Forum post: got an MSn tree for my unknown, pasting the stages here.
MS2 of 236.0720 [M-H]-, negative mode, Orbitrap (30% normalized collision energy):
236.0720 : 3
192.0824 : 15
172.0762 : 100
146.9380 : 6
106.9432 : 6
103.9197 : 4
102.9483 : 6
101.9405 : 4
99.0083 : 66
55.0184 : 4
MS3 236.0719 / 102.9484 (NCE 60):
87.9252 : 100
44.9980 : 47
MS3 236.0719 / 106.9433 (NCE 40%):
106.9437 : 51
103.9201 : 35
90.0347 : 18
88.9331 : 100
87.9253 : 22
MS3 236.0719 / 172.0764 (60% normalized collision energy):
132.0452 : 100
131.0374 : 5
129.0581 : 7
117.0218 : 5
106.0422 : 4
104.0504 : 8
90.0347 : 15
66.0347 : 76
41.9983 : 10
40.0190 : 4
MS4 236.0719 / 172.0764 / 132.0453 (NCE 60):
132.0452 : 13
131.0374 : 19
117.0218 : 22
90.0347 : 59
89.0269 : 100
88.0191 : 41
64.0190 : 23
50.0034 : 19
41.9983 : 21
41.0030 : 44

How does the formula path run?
C12H11FNO3-, minus CHFO2 gives C11H10NO-, minus C3H4 gives C8H6NO-
Q: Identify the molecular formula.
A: C12H12FNO3
Q: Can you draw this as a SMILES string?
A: c1(F)cc(C)ccc1N1CC(C(=O)O)CC1=O
